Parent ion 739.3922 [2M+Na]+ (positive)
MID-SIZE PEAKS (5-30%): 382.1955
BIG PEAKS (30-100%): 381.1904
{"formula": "C19H26N4O3", "fragments": "381.1904 C19H26N4NaO3+", "instrument": "Bruker timsTOF Pro 2", "collision_energy": "20 eV", "ccs": "268.2"}
